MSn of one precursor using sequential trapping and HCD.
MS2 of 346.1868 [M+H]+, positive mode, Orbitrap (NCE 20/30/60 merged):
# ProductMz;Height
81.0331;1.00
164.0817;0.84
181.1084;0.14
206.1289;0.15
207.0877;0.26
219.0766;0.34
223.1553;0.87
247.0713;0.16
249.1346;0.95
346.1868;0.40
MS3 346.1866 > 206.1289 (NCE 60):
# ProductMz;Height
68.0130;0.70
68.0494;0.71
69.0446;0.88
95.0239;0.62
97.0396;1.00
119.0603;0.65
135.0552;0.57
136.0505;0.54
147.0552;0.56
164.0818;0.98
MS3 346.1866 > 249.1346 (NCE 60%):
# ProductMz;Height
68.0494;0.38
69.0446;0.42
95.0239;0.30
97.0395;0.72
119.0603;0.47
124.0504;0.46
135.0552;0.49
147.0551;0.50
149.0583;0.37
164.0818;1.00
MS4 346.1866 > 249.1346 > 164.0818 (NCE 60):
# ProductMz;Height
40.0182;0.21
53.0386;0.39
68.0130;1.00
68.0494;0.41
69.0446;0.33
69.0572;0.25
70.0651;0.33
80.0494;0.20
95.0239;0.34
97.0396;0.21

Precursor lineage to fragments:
C17H24N5O3+ -(C6H8N2O2)-> C11H16N3O+
C17H24N5O3+ -(C5H7NO)-> C12H17N4O2+ -(C4H7NO)-> C8H10N3O+
1. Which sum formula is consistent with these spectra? C17H23N5O3
2. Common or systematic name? 1-[(FURAN-2-YL)METHYL]-3-[1-(3-PROPOXYPYRAZIN-2-YL)PYRROLIDIN-3-YL]UREA
3. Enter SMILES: CCCOc1nccnc1N1CCC(NC(=O)NCc2ccco2)C1
